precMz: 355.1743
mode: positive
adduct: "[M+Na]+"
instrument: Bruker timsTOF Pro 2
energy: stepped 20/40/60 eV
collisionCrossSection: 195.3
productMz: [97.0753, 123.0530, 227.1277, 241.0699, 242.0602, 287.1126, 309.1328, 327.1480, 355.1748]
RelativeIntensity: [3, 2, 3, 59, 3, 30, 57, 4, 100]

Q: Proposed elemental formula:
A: C17H24N4O3
Q: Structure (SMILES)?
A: CCOC(=O)c1c(C)nn2c(=O)cc(CN(C)C(C)C3CC3)[nH]c12
